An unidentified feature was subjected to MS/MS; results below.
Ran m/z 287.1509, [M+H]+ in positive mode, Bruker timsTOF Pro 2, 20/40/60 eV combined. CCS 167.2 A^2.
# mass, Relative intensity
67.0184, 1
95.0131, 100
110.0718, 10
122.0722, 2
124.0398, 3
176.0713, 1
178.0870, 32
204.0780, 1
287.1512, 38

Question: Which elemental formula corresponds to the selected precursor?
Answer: C15H19N4O2+
Question: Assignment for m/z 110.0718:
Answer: C5H8N3+
Question: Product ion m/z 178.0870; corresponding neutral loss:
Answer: C5H7N3
Question: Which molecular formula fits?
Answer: C15H18N4O2
Question: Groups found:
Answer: amide, aniline nitrogen, piperidine, furan
Question: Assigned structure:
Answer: CN(c1cccnn1)C1CCN(C(=O)c2ccoc2)CC1
Question: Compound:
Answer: N-[1-(furan-3-carbonyl)piperidin-4-yl]-N-methylpyridazin-3-amine
